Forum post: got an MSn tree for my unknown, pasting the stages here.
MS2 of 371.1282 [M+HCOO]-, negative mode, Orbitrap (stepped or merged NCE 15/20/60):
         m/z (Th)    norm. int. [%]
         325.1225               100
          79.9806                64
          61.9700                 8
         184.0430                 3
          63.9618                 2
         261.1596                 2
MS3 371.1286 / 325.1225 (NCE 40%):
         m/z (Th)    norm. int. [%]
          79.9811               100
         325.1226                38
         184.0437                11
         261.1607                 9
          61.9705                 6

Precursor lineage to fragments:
C16H23N2O6S-, minus CH2O2 gives C15H21N2O4S-
formula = C15H22N2O4S
smiles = Cc1cc(C(=O)NC2CCCOCC2)cc(S(N)(=O)=O)c1C
